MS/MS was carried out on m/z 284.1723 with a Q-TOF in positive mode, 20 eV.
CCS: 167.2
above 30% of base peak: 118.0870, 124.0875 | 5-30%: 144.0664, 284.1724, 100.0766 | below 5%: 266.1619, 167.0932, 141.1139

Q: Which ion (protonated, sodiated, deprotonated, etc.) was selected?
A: [M+H]+
Q: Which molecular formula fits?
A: C12H21N5O3
Q: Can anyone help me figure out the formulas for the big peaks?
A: 266.1619 C12H20N5O2+; 144.0664 C6H10NO3+; 124.0875 C6H10N3+; 118.0870 C5H12NO2+; 100.0766 C5H10NO+
Q: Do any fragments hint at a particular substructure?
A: 100.0766 = methylene-morpholinium
Q: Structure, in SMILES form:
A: CCn1nc(C)c(CNC(=O)N2CCOCC2CO)n1
